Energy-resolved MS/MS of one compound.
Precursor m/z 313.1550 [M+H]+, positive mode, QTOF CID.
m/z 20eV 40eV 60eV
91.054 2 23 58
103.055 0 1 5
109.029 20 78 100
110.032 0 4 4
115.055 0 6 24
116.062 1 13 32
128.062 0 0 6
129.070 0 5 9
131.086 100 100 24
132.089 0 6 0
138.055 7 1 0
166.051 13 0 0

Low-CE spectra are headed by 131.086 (C10H11+); high-CE spectra are headed by 109.029 (C6H5O2+).
Q: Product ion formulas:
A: 166.051 C8H8NO3+; 131.086 C10H11+; 116.062 C9H8+; 115.055 C9H7+; 109.029 C6H5O2+; 91.054 C7H7+
Q: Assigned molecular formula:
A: C18H20N2O3
Q: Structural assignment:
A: Cc1occc1C(=O)NCC(=O)NCc1ccc(C2CC2)cc1
